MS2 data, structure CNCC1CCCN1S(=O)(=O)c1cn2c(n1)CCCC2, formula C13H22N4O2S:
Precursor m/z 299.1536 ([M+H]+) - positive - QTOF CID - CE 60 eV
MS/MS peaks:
81.046 245 C4H5N2+
82.053 165 C4H6N2+
82.066 999 C5H8N+
94.066 109 C6H8N+
98.097 57 C6H12N+
105.046 60 C6H5N2+
121.077 264 C7H9N2+
122.085 247 C7H10N2+
123.092 765 C7H11N2+
137.071 102
141.049 54 C6H9N2S+
185.039 87 C7H9N2O2S+
